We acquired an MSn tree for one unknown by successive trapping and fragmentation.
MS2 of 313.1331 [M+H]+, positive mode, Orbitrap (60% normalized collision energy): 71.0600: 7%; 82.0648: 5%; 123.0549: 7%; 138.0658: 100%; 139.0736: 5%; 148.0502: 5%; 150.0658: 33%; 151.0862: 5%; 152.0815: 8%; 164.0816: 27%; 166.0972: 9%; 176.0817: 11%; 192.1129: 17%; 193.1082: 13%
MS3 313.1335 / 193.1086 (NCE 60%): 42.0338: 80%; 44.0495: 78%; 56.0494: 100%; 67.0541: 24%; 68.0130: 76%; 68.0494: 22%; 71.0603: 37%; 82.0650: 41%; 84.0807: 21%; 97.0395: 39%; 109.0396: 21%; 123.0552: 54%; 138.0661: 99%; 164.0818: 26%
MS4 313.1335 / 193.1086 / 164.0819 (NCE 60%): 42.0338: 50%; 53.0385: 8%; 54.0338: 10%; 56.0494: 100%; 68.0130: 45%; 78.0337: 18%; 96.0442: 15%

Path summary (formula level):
C13H21N4O3S+, minus C4H8O2S gives C9H13N4O+, minus CH3N gives C8H10N3O+
Formula: C13H20N4O3S
Smiles: COc1cc(N2CCC(NS(=O)(=O)C3CC3)CC2)ncn1
Name: N-[1-(6-methoxypyrimidin-4-yl)piperidin-4-yl]cyclopropanesulfonamide
